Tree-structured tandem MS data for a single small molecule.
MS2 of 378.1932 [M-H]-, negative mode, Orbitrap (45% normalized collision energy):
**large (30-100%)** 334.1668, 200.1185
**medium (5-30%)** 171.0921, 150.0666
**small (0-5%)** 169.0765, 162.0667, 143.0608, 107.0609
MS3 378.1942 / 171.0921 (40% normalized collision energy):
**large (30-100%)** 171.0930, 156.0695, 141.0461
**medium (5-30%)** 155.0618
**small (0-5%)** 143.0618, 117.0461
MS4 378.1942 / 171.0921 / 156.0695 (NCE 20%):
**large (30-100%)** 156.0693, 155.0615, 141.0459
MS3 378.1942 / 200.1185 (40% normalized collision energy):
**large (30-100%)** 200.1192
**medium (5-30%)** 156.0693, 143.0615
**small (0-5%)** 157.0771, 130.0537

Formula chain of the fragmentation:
C21H24N5O2-, minus C10H13N3O2 gives C11H11N2-, minus CH3 gives C10H8N2-
C21H24N5O2-, minus C9H10N2O2 gives C12H14N3-
Question: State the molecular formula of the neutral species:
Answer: C21H25N5O2
Question: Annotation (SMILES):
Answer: CC1Cc2c(C(=O)N3CCC(c4c[nH]c5ncccc45)CC3)n[nH]c2C(C)O1
